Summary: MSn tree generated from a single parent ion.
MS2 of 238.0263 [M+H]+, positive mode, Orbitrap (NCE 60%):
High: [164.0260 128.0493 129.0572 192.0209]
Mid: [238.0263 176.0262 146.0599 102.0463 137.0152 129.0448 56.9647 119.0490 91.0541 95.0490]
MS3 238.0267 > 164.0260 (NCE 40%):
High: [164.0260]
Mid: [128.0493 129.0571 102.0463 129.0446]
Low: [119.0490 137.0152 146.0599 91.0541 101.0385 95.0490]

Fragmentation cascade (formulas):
C11H9ClNO3+ -(C2H2O3)-> C9H7ClN+
FORMULA: C11H8ClNO3
SMILES: Cn1cc(C(=O)O)c(=O)c2cc(Cl)ccc21
NAME: 6-chloro-1-methyl-4-oxo-1,4-dihydroquinoline-3-carboxylic acid
